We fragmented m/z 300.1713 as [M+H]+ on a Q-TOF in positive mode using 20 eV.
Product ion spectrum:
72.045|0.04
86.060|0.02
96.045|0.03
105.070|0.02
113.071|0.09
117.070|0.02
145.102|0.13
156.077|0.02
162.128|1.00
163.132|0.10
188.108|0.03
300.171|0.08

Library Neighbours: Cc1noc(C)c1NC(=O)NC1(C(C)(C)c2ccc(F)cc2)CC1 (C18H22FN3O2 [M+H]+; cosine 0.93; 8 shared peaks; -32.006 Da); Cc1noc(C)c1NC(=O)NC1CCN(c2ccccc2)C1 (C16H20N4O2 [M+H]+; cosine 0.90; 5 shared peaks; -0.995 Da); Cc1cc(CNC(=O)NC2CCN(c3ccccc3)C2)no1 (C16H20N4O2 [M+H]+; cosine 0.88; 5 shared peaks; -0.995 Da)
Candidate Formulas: C17H21N3O2 (+2.2 ppm), C13H27ClFNO3 (-7.8 ppm), C12H19F2N7 (-9.9 ppm); 22 CHNOPSFCl formulas within 10 ppm
Formula: C17H21N3O2
Groups: urea, benzene ring
Smiles: Cc1ccccc1C1(CNC(=O)Nc2c(C)noc2C)CC1
Name: 1-(3,5-dimethyl-1,2-oxazol-4-yl)-3-{[1-(2-methylphenyl)cyclopropyl]methyl}urea
